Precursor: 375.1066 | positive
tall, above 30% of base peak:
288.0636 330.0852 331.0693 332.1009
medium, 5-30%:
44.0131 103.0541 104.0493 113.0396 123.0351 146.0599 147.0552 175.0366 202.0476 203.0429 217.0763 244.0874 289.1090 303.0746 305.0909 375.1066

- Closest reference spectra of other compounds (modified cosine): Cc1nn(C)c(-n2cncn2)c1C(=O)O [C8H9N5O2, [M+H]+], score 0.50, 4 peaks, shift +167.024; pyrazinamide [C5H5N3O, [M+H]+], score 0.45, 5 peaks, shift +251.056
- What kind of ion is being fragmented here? [M+H]+
- What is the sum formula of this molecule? C18H13F3N4O2
- Note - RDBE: 13
- What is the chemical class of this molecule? Pyrimidines and pyrimidine derivatives
- Common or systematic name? GNF-2
- Structure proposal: c1(-c2cccc(C(N)=O)c2)cc(Nc2ccc(OC(F)(F)F)cc2)ncn1
- MS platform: Orbitrap ID-X
- Collision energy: 60% (normalized)
